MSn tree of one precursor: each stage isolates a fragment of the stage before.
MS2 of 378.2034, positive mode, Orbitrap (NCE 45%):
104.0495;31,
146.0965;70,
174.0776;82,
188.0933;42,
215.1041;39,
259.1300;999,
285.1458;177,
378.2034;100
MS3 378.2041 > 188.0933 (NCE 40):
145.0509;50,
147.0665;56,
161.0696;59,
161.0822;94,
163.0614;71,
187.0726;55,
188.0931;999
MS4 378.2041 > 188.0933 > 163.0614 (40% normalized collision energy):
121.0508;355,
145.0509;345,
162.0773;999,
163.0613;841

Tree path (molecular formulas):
C20H24N7O+ -(C11H14N2O)-> C9H10N5+
{"adduct": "[M+H]+", "formula": "C20H23N7O", "smiles": "c1ccc(N2CCN(c3nc(N4CCOCC4)c4nccnc4n3)CC2)cc1"}
